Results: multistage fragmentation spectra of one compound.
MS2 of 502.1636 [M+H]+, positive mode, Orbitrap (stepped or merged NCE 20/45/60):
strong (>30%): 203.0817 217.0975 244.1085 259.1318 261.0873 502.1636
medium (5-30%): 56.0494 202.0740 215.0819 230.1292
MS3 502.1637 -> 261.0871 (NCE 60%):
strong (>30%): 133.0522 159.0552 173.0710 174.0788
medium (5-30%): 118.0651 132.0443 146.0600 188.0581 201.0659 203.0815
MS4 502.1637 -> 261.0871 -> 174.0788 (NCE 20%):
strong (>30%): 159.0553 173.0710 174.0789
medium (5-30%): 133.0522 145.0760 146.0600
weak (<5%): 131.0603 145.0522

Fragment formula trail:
C24H28N3O7S+ -(C11H15NO3S)-> C13H13N2O4+ -(C3H3O3)-> C10H10N2O+
Question: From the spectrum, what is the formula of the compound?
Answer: C24H27N3O7S
Question: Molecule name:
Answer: Asapiprant
Question: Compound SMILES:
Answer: CC(C)Oc1ccc(S(=O)(=O)N2CCN(c3ccc(-c4ncco4)c(OCC(=O)O)c3)CC2)cc1
